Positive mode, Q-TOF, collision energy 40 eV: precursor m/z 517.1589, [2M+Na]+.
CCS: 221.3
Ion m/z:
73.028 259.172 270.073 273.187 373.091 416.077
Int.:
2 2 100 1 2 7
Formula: C13H13NO4
Smiles: O=C(O)CCCNC(=O)c1cc2ccccc2o1
